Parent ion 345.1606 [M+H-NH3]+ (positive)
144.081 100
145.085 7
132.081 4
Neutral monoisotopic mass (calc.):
361.1790
From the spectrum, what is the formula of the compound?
C22H23N3O2
Precursor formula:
C22H21N2O2+
Connectivity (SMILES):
Cn1cc(CCC(=O)N2Cc3ccccc3CC2C(N)=O)c2ccccc21
Which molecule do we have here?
(3S)-2-[3-(1-methyl-1H-indol-3-yl)propanoyl]-1,2,3,4-tetrahydroisoquinoline-3-carboxamide
Which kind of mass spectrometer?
Bruker timsTOF Pro 2
Collision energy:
20 eV
Collision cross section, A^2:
178.6
